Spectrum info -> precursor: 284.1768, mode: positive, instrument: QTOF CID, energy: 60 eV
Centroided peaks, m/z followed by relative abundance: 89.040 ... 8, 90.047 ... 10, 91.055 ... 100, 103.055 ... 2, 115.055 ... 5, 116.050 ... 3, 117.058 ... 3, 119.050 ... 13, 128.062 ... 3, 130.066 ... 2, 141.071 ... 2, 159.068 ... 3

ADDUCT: [M+H]+
FORMULA: C17H21N3O
SMILES: Cc1cc(C)n(Cc2cccc(C(=O)NCC3CC3)c2)n1
